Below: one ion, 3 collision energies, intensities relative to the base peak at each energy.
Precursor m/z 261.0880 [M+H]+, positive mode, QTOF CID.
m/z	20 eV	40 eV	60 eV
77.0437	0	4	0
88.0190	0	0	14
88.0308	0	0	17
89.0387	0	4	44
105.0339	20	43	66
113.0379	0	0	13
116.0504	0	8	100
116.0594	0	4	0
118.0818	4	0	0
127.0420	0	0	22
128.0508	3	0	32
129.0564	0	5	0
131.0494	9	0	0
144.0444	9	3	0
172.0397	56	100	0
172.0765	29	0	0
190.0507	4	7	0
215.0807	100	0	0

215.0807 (C12H11N2O2+) is most intense at low collision energy but is overtaken by 116.0504 (C8H6N+) at high collision energy.
{"formula": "C13H12N2O4", "smiles": "CC(NC(=O)c1cc(-c2ccccc2)on1)C(=O)O"}
